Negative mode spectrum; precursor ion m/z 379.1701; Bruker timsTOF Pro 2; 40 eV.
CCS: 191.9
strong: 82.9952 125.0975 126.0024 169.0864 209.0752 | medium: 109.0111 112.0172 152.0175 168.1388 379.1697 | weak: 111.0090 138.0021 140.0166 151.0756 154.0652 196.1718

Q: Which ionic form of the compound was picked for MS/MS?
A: [M-H]-
Q: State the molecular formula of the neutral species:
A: C19H28N2O4S
Q: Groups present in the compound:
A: carboxylic acid, amide, thiophene
Q: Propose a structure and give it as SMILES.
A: CC(C)CC(C)(CC(=O)O)C(=O)N1CCCN(C(=O)c2ccsc2)CC1
